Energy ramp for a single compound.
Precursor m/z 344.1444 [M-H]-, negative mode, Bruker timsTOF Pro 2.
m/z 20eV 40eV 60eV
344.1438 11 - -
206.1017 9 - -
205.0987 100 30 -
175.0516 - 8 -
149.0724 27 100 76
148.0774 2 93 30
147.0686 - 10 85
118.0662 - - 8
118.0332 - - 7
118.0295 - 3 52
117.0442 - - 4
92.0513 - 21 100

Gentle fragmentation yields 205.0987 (C11H13N2O2-) as the main ion, while stronger fragmentation makes 92.0513 (C6H6N-) the main ion.
Question: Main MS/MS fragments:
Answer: 205.0987 C11H13N2O2-; 149.0724 C8H9N2O-; 148.0774 C9H10NO-; 147.0686 C9H9NO-; 118.0295 C7H4NO-; 92.0513 C6H6N-
Question: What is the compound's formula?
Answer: C18H23N3O2S
Question: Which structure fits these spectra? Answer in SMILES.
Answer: CCC(=O)Nc1cccc(C(=O)N(C)C(C)c2sc(C)nc2C)c1
Question: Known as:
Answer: N-[1-(2,4-dimethyl-1,3-thiazol-5-yl)ethyl]-N-methyl-3-propanamidobenzamide
